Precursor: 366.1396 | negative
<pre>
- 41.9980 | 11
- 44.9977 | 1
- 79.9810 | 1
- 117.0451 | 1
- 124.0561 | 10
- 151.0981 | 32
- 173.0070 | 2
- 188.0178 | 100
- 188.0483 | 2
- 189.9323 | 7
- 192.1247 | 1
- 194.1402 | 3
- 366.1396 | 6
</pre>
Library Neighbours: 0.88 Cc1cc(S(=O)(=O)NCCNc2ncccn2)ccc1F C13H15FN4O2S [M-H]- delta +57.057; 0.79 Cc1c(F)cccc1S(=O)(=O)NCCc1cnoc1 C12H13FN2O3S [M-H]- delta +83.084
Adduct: [M-H]-
Formula: C16H22FN5O2S
Fragments: 194.1402 C9H16N5-
Smiles: Cc1nc(NCCNS(=O)(=O)c2cc(F)ccc2C)cc(N(C)C)n1
Instrument: Orbitrap ID-X
Collision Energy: NCE 45%
